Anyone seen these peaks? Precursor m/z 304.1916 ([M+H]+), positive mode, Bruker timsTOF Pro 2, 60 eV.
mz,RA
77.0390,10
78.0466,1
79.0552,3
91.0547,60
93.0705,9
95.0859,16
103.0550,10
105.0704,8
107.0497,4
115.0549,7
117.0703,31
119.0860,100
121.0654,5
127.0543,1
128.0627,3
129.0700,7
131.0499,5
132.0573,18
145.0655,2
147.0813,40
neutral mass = 303.1834
precursor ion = C18H26NO3+
fragments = 147.0813 C10H11O+; 132.0573 C9H8O+; 119.0860 C9H11+; 117.0703 C9H9+; 91.0547 C7H7+
diagnostic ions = 91.0547 = benzyl/tropylium, 77.0390 = phenyl
formula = C18H25NO3
rdbe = 7
groups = amide; alcohol; benzene ring
smiles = Cc1ccc2c(c1)CCC(C(=O)NC1CCCC(CO)C1)O2
